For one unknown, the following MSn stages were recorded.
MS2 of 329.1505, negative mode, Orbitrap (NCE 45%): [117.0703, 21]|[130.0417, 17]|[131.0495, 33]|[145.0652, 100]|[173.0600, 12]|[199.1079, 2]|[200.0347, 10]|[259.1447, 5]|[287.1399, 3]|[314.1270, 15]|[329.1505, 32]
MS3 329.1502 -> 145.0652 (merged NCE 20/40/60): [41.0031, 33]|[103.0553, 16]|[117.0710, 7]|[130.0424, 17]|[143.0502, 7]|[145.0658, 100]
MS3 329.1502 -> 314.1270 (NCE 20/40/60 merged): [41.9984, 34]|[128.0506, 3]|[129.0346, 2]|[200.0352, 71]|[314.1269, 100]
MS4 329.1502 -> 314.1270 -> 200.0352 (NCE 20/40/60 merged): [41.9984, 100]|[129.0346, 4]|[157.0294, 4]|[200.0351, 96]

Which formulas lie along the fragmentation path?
C18H21N2O4- -(C8H12N2O3)-> C10H9O-
C18H21N2O4- -(CH3)-> C17H18N2O4- -(C6H12NO)-> C11H6NO3-
1. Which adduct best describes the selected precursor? [M-H]-
2. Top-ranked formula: C18H22N2O4
3. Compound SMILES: OC1=C(C(C)=O)C(c2ccccc2)N(CCN2CCOCC2)C1=O
4. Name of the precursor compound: 4-Acetyl-3-hydroxy-1-(2-morpholin-4-yl-ethyl)-5-phenyl-1,5-dihydro-pyrrol-2-one
